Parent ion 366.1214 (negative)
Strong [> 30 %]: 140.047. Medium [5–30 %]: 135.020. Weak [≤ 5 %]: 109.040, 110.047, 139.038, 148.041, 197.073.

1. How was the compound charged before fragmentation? [M-H]-
2. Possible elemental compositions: C14H26Cl2F3NO2 (-1.6 ppm), C18H17N5O4 (+1.7 ppm), C10H22ClN9O2S (-5.2 ppm), C10H24ClF2N5O3S (+8.3 ppm); 88 CHNOPSFCl formulas within 10 ppm
3. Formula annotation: C18H17N5O4
4. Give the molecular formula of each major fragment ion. 197.073 C12H9N2O-; 140.047 C5H6N3O2-; 135.020 C6H3N2O2-; 109.040 C5H5N2O-
5. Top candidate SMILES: c1(C(=O)Nc2ncccc2O)ccc(Cn2nc(C)c([N+](=O)[O-])c2C)cc1
6. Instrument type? Bruker timsTOF Pro 2
7. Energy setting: 40 eV
8. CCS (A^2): 195.5
